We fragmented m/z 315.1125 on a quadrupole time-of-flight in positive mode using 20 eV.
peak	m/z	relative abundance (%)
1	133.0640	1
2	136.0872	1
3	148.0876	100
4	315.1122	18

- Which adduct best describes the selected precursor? [M+H]+
- Exact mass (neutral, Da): 314.1047
- Composition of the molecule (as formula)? C15H15ClN6
- What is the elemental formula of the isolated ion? C15H16ClN6+
- For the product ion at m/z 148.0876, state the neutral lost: C7H6ClN3
- Index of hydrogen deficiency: 11
- What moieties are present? nitrile, pyridine, pyrrolidine, aryl chloride
- Structure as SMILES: Cc1nc(N2CCCC2c2ccc(N)nn2)c(Cl)cc1C#N
